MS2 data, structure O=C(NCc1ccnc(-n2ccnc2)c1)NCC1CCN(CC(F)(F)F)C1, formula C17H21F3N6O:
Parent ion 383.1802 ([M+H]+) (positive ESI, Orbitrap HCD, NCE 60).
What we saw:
55.0542 / 32 [C4H7+]; 131.0603 / 32; 138.0525 / 24 [C5H7F3N+];
151.0502 / 30; 158.0712 / 63 [C9H8N3+]; 159.0791 / 172;
164.0681 / 89 [C7H9F3N+]; 165.0660 / 88; 166.0839 / 81 [C7H11F3N+];
174.0663 / 74 [C9H8N3O+]; 175.0980 / 79 [C9H11N4+]; 201.0771 / 999 [C10H9N4O+]
